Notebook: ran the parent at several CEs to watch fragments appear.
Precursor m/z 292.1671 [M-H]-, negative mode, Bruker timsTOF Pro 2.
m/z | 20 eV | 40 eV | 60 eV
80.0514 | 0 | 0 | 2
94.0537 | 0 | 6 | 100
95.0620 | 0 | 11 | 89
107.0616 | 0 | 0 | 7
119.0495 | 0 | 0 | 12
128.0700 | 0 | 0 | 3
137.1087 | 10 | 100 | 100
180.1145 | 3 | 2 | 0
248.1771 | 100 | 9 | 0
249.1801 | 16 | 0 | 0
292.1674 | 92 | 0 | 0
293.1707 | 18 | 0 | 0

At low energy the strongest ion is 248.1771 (C14H22N3O-), but at high energy 94.0537 (C5H6N2-) outgrows it.
1. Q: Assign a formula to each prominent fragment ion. 248.1771 C14H22N3O-, 137.1087 C8H13N2-, 95.0620 C5H7N2-, 94.0537 C5H6N2-
2. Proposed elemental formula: C15H23N3O3
3. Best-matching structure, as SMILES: CCCn1nc(C)c(C(=O)N2CCCC(C(=O)O)C2)c1C
